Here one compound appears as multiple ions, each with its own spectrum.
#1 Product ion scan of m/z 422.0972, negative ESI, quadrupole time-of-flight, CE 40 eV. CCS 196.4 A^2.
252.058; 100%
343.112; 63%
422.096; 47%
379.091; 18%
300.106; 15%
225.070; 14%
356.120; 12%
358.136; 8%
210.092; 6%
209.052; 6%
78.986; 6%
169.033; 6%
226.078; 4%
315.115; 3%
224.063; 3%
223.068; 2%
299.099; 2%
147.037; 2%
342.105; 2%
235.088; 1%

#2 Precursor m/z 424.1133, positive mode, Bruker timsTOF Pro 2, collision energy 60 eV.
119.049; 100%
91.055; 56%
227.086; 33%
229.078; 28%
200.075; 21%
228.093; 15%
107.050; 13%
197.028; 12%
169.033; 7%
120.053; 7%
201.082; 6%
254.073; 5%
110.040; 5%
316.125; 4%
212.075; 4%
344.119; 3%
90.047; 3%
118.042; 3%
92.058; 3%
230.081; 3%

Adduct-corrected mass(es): 423.1045 from 422.0972 as [M-H]-, 423.1060 from 424.1133 as [M+H]+.
{"formula": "C22H18FN3O3S", "fragments": "from the [M+H]+ precursor, 316.125 C20H15FN3+, 254.073 C14H9FN3O+, 197.028 C9H9O3S+, 119.049 C8H7O+, 91.055 C7H7+", "smiles": "Cc1ccc(S(C)(=O)=O)cc1C(=O)Nc1ccc(-c2nc3c(F)cccc3[nH]2)cc1"}
